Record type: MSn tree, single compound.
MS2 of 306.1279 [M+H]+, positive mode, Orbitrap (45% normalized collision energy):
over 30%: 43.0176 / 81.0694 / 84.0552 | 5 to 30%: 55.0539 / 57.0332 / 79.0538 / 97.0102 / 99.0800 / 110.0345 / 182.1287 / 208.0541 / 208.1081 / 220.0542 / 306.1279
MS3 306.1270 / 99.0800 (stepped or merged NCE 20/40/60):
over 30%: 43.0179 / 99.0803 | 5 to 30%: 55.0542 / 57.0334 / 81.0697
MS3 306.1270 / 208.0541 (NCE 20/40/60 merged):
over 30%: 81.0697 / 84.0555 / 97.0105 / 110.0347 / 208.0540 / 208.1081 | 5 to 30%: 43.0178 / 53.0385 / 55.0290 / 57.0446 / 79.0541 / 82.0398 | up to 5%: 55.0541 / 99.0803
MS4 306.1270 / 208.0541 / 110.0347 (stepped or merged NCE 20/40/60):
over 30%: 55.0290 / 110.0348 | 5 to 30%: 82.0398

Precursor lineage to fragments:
C15H20N3O2S+, minus C9H9N3OS gives C6H11O+
C15H20N3O2S+, minus C6H10O gives C9H10N3OS+, minus C5H6S gives C4H4N3O+
{"formula": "C15H19N3O2S", "smiles": "O=C(Cc1ccsc1)Nc1cnn(CC2CCCCO2)c1"}
